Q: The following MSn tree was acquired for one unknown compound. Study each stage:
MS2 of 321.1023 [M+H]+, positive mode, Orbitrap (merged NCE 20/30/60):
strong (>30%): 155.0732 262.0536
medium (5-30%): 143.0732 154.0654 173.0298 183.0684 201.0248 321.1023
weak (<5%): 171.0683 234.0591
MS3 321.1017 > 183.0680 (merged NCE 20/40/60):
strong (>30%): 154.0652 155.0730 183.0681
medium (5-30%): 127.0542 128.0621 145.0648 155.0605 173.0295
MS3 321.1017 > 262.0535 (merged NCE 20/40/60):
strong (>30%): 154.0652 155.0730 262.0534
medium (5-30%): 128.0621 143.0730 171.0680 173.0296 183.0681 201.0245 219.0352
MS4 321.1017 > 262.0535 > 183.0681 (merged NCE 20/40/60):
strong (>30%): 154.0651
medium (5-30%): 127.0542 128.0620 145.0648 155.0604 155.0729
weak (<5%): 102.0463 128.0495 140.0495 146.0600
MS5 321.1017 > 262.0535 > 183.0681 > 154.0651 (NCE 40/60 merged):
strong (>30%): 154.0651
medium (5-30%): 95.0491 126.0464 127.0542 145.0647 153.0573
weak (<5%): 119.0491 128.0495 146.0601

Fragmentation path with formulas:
C14H17N4O3S+ -(C2H8N3O2S)-> C12H9NO+
C14H17N4O3S+ -(CH5N3)-> C13H12NO3S+ -(CH3O2S)-> C12H9NO+ -(CHO)-> C11H8N+
1. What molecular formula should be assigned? C14H16N4O3S
2. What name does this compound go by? Eniporide
3. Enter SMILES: c1cccn1-c1cc(C)c(C(=O)N=C(N)N)cc1S(C)(=O)=O
